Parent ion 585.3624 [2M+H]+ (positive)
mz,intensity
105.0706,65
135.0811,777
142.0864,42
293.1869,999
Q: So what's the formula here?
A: C16H24N2O3
Q: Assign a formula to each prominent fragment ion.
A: 293.1869 C16H25N2O3+, 142.0864 C7H12NO2+, 135.0811 C9H11O+, 105.0706 C8H9+
Q: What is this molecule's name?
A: 4-(aminomethyl)-N-[(2-methoxy-4-methylphenyl)methyl]oxane-4-carboxamide
Q: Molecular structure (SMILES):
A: C1COCCC1(CN)C(=O)NCc1ccc(C)cc1OC
Q: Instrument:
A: Bruker timsTOF Pro 2
Q: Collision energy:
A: 20/40/60 eV combined
Q: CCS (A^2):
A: 245.1
